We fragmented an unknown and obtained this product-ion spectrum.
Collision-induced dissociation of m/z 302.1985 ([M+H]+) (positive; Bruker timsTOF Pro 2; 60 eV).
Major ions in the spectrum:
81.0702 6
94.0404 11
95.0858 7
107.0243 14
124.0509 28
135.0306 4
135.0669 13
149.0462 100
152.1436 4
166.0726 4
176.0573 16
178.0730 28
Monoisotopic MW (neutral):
301.1903
State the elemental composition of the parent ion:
C16H24N5O+
Formula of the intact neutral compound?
C16H23N5O
Propose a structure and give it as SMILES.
C1CCCCC2(C1)CCN(c1nc3c(cnn3C)c(=O)[nH]1)C2
